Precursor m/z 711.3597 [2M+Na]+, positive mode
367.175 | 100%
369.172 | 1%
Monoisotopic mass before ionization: 344.1848. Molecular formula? C18H24N4O3. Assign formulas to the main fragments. 367.175 C18H24N4NaO3+. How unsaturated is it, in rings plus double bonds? 9. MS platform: Bruker timsTOF Pro 2. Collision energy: 20 eV. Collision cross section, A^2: 254.7.
